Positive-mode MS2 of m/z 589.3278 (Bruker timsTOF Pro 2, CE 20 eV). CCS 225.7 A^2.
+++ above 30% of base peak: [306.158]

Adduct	[2M+Na]+
Formula	C17H21N3O
Precursor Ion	C34H42N6NaO2+
Fragments	306.158 C17H21N3NaO+
